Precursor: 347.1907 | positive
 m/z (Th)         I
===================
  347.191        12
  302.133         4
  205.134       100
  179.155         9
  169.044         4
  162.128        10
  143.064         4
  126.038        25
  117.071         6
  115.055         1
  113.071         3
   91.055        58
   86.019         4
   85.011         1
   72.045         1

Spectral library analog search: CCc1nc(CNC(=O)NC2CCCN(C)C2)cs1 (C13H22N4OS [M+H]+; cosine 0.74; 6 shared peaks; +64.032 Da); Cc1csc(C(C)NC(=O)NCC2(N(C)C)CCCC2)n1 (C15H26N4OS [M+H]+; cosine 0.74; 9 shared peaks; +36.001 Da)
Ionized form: [M+H]+
Elemental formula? C18H26N4OS
Major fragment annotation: 205.134 C12H17N2O+, 179.155 C11H19N2+, 162.128 C11H16N+, 126.038 C6H8NS+, 91.055 C7H7+
Key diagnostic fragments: 91.055 = benzyl/tropylium
Which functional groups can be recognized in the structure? tertiary amine, urea, benzene ring, thiazole
What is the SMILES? c1ccccc1CC(CNC(=O)NCc1nc(C)c(C)s1)N(C)C
Instrument: Bruker timsTOF Pro 2
Energy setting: 20/40/60 eV combined
Collision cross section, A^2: 184.7
